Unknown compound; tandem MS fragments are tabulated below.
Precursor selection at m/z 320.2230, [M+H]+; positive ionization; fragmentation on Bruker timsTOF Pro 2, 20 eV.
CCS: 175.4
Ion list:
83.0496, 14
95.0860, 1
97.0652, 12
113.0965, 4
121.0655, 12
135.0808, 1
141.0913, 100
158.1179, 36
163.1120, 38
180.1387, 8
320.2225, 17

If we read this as [M+H]+, the neutral should be 320.2230 - 1.0073 = 319.2157 Da.
A 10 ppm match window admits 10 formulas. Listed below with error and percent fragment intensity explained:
C16H30FNO4 -0.5 ppm, 74%
C19H29NO3 +3.1 ppm, 95%
C13H30N5O2P +6.3 ppm, 83%
C16H33NO3S -7.5 ppm, 74%
C12H26FN7O2 +7.9 ppm, 77%
Record: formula C19H29NO3; mass accuracy +3.1 ppm; RDBE 6; chosen by fragment support.
The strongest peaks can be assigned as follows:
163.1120 C11H15O+, loss of C8H15NO2
158.1179 C8H16NO2+, loss of C11H14O
141.0913 C8H13O2+, loss of C11H17NO
121.0655 C8H9O+, loss of C11H21NO2
83.0496 C5H7O+, loss of C14H23NO2
Explained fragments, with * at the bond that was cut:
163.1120 *C(C)(C)Cc1cccc(OC)c1
158.1179 *NC(=O)C(C)C1CCOCC1
141.0913 *C(=O)C(C)C1CCOCC1
121.0655 *Cc1cccc(OC)c1
Spectrum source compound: COc1cccc(CC(C)(C)NC(=O)C(C)C2CCOCC2)c1, C19H29NO3.
